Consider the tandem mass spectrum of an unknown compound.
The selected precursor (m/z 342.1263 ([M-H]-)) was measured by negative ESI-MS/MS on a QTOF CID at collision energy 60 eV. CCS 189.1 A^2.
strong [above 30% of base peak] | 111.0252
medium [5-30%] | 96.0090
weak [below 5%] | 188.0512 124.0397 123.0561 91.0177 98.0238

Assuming [M-H]-, subtracting the adduct gives 342.1263 + 1.0073 = 343.1336 Da for the neutral.
Formula: C18H18FN3O3, +1.0 ppm, RDBE 11 (one of 57 candidates at 10 ppm).
Consistent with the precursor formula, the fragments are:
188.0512 C11H7FNO-, loss of C7H10N2O2
111.0252 C6H4FO-, loss of C12H13N3O2
96.0090 C4H2NO2-, loss of C14H15FN2O
Verdict: CN1CC(C(=O)NCc2ccnc(Oc3ccc(F)cc3)c2)CC1=O (formula C18H18FN3O3).
